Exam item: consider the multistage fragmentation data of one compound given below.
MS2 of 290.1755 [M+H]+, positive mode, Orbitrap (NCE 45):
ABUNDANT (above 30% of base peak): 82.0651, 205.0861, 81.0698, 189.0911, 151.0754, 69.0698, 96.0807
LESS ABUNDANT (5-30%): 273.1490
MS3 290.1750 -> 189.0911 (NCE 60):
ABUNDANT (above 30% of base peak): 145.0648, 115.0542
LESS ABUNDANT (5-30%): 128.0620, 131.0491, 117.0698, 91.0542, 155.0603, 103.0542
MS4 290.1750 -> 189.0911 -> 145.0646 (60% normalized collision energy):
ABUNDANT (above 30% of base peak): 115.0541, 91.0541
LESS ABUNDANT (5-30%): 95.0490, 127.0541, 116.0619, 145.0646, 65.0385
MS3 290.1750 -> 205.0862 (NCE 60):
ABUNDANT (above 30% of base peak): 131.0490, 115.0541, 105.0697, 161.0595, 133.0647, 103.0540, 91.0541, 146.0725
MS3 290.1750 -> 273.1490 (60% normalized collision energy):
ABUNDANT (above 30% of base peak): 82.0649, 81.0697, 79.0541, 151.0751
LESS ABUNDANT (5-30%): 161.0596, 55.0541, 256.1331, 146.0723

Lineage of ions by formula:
C17H24NO3+ -(C5H11NO)-> C12H13O2+ -(C2H4O)-> C10H9O+
C17H24NO3+ -(C5H11N)-> C12H13O3+
C17H24NO3+ -(H3N)-> C17H21O3+
Q: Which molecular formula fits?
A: C17H23NO3
Q: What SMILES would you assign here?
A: COc1cc2c(cc1OC)C(=O)C(CC1CCNCC1)C2
